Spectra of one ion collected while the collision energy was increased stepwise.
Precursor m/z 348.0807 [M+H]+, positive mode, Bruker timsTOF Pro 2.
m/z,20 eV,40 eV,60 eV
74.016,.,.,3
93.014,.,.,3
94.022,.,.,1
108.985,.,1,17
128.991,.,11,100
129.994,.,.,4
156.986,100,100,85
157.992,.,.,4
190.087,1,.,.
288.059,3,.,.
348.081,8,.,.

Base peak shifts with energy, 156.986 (C7H3ClFO+) first, then 128.991 (C6H3ClF+) at the top of the ramp.
- MS2 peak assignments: 156.986 C7H3ClFO+, 128.991 C6H3ClF+
- What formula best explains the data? C18H15ClFNO3
- Proposed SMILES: COC(=O)C1CCN(C(=O)c2ccc(F)cc2Cl)c2ccccc21
- Compound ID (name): methyl 1-(2-chloro-4-fluorobenzoyl)-1,2,3,4-tetrahydroquinoline-4-carboxylate
